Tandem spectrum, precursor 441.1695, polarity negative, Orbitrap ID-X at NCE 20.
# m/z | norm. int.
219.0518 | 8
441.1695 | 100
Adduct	[M-H]-
Candidate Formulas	C13H25ClF2N10O3 (0.0 ppm), C21H23FN6O4 (+0.7 ppm), C23H27ClN4O3 (-0.9 ppm), C18H28Cl2N8O (+1.0 ppm), C24H22F4N4 (-2.9 ppm); 98 CHNOPSFCl formulas within 5 ppm
Formula	C21H23FN6O4
Fragments	219.0518 C9H7N4O3-
Smiles	Cn1c(=O)[nH]c(=O)c2[nH]c(CCC(=O)N3CCC(C(=O)Nc4cccc(F)c4)CC3)nc21
